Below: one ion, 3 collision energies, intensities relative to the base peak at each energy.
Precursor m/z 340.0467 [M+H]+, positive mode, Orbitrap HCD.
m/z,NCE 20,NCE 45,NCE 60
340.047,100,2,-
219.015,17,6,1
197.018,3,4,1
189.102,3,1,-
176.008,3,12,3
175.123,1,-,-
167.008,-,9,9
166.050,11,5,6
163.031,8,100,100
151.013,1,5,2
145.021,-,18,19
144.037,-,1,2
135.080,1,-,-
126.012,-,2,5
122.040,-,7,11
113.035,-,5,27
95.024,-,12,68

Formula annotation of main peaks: 145.021 C5H3F2N2O+; 95.024 C4H3N2O+
What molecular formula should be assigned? C13H8F3N5OS
Structure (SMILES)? c1(-c2nsc(NC(=O)c3ccn(C(F)F)n3)n2)ccc(F)cc1
